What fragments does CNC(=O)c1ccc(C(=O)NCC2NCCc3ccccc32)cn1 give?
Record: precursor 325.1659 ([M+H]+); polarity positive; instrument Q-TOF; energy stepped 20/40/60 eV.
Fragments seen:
strong (>30%): 325.167 [C18H21N4O2+] 146.097 [C10H12N+] 163.051 [C8H7N2O2+] 308.140 [C18H18N3O2+] 129.071 [C10H9+]
medium (5-30%): 117.068 132.081 [C9H10N+] 128.063 [C10H8+] 161.108 [C10H13N2+] 130.068 131.074 [C9H9N+] 106.029 [C6H4NO+] 135.056 [C7H7N2O+] 108.045 [C6H6NO+] 115.055 [C9H7+] 80.051 [C5H6N+]
CCS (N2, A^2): 184.7
